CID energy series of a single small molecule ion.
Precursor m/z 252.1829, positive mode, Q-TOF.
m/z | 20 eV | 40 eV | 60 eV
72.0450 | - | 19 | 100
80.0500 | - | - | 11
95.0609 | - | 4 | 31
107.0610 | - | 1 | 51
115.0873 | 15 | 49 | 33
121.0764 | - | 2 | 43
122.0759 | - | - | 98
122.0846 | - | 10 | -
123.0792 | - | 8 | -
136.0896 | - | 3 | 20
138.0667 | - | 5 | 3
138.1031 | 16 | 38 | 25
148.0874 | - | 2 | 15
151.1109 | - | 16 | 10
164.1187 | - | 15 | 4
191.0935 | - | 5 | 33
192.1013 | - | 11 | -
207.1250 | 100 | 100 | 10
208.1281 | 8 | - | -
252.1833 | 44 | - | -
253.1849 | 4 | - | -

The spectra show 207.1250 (C10H15N4O+) as the strongest signal at low energy, with 72.0450 (C3H6NO+) taking its place at high energy.
ADDUCT	[M+H]+
FRAGMENTS	207.1250 C10H15N4O+, 192.1013 C9H12N4O+, 191.0935 C9H11N4O+, 164.1187 C9H14N3+, 148.0874 C8H10N3+, 138.1031 C7H12N3+, 122.0846 C7H10N2+, 121.0764 C7H9N2+
FORMULA	C12H21N5O
SMILES	CC(C)c1nccc(NCCNC(=O)N(C)C)n1
